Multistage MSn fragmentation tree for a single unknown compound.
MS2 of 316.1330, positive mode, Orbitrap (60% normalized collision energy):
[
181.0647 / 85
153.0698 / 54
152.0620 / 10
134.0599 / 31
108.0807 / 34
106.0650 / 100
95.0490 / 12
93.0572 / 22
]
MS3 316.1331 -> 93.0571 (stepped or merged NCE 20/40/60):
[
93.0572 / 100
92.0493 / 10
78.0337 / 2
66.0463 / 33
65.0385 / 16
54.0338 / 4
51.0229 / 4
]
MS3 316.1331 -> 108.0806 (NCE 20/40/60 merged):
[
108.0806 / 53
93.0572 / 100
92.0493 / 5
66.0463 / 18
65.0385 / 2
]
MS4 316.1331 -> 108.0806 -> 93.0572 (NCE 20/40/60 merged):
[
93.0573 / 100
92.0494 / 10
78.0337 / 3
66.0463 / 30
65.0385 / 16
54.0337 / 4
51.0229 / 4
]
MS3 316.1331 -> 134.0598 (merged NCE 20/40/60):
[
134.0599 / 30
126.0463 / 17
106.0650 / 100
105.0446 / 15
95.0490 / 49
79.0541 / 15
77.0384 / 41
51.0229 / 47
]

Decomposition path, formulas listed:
C21H18NO2+ -(C15H11O2)-> C6H7N+
C21H18NO2+ -(C14H8O2)-> C7H10N+ -(CH3)-> C6H7N+
C21H18NO2+ -(C13H10O)-> C8H8NO+
Adduct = [M+H]+
Formula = C21H17NO2
Name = N-methyl-2-naphtho[2,1-b]furan-1-yl-N-phenylacetamide
Smiles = CN(C(=O)Cc1coc2ccc3ccccc3c12)c1ccccc1
